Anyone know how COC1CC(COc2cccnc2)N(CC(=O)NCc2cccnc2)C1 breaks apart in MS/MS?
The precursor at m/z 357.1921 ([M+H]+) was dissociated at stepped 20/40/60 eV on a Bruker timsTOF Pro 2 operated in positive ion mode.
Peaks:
mz:86.060 ab:8 (C4H8NO+) | mz:92.049 ab:10 (C6H6N+) | mz:93.057 ab:5 (C6H7N+) | mz:94.065 ab:22 (C6H8N+) | mz:97.065 ab:14 (C6H9O+)
mz:109.076 ab:4 (C6H9N2+) | mz:126.092 ab:8 (C7H12NO+) | mz:137.071 ab:8 (C7H9N2O+) | mz:221.122 ab:5 | mz:230.129 ab:12 (C13H16N3O+)
mz:262.156 ab:100 (C14H20N3O2+) | mz:357.193 ab:17 (C19H25N4O3+)
Ion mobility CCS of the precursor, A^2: 177.8
